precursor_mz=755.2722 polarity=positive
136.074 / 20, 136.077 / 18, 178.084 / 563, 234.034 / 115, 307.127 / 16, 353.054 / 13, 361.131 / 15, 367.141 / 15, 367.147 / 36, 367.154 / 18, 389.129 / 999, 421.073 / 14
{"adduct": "[2M+Na]+", "neutral_mass": "366.1403", "formula": "C15H21F3N2O5", "fragments": "178.084 C8H13NNaO2+", "rdbe": "5", "smiles": "O=C(O)CCN(CC1CCCO1)C(=O)C1CC(=O)N(CC(F)(F)F)C1", "instrument": "Bruker timsTOF Pro 2", "collision_energy": "60 eV", "ccs": "255.2"}
